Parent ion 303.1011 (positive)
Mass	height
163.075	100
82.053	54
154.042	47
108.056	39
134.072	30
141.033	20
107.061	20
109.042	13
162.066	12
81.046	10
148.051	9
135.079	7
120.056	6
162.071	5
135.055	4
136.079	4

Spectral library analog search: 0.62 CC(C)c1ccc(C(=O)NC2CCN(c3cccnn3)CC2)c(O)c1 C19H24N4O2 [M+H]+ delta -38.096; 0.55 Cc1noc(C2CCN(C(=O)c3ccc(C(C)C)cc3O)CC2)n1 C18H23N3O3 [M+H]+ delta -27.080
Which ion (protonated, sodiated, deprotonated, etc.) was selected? [M+H]+
Candidate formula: C15H15ClN4O
Can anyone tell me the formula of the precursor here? C15H16ClN4O+
Fragment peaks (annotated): 162.066 C8H8N3O+, 154.042 C8H9ClN+, 134.072 C7H8N3+, 108.056 C5H6N3+, 82.053 C4H6N2+
Substructure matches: aniline nitrogen; benzene ring; pyrazole; aryl chloride
Tentative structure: Cc1ccc(Cl)c(NCc2cc(-c3cnn(C)c3)no2)c1
Instrument: Bruker timsTOF Pro 2
Energy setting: 40 eV
Collision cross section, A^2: 182.6
